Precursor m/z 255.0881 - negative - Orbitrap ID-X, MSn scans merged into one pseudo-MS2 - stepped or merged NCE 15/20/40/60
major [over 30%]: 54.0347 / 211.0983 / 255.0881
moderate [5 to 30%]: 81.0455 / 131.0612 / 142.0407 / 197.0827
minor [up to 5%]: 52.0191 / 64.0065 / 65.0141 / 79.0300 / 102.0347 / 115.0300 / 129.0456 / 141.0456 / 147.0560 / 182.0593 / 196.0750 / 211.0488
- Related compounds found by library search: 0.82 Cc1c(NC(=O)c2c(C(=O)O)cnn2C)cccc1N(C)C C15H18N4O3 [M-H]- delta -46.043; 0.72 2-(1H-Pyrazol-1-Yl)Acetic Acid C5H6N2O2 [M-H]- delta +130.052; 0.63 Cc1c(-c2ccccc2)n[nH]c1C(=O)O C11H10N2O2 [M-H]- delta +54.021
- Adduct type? [M-H]-
- Mass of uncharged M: 256.0960
- Possible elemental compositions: C13H20OS2 (-0.7 ppm), C13H12N4O2 (-2.5 ppm), C8H12F4N4O (+2.5 ppm), C12H16O6 (+2.7 ppm), C10H18F2O3S (+3.5 ppm); 8 CHNOPSFCl formulas within 5 ppm
- Anyone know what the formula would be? C13H12N4O2
- Loss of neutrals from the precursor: CO2 (carbon dioxide) to 211.0983
- What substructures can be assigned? carboxylic acid, benzene ring, imidazole, pyrazole
- Report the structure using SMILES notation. Cn1ccc(-c2nc3ccccc3n2CC(=O)O)n1
